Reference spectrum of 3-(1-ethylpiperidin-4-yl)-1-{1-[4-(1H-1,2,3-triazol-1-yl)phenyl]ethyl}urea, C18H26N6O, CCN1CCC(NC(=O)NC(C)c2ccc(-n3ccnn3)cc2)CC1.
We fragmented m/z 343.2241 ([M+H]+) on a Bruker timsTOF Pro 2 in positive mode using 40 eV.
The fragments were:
moz:78.047; abundance:2 | moz:84.081; abundance:9 | moz:103.054; abundance:5 | moz:104.063; abundance:38 | moz:110.097; abundance:3 | moz:112.112; abundance:86 | moz:115.055; abundance:2 | moz:117.071; abundance:8 | moz:129.140; abundance:4 | moz:143.073; abundance:3 | moz:144.081; abundance:100 | moz:146.097; abundance:3 | moz:155.118; abundance:30 | moz:187.087; abundance:3
CCS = 176.0
